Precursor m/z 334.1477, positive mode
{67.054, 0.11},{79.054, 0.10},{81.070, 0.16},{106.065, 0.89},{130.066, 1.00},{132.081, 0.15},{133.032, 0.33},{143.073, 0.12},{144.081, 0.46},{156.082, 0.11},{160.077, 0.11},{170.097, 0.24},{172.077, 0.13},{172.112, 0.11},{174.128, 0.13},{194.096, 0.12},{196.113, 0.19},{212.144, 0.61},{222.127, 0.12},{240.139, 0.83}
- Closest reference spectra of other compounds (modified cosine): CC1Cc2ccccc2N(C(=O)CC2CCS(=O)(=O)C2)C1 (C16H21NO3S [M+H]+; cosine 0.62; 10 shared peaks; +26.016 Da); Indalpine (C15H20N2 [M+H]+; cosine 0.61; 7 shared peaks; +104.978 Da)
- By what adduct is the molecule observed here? [M+H]+
- Determine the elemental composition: C18H23NO3S
- What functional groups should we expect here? amide; sulfone; benzene ring
- Putative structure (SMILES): C(=O)(CC1CCS(=O)(=O)C1)N1CC2(CCCC2)c2ccccc21
- MS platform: Bruker timsTOF Pro 2
- Collision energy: 60 eV
- CCS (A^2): 177.9
